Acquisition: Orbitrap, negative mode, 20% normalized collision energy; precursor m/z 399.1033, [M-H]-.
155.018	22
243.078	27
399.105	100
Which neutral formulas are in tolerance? C17H27ClF2O2S2 (-0.8 ppm), C20H26ClFOS2 (+2.0 ppm), C20H20N2O5S (+3.2 ppm); 100 CHNOPSFCl formulas within 5 ppm. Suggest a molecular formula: C20H20N2O5S. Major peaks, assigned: 243.078 C13H11N2O3-; 155.018 C7H7O2S-. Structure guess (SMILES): c1(-c2ccc(OC)cc2)nc(CCNC(=O)c2cccc(S(C)(=O)=O)c2)co1.
